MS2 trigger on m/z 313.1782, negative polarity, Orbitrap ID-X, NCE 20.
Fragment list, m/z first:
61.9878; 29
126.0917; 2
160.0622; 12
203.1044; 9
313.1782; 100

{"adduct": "[M-H]-", "formula": "C16H22N6O", "smiles": "O=C(NCCNc1ccc(-n2cccn2)nn1)C1CCCCC1"}
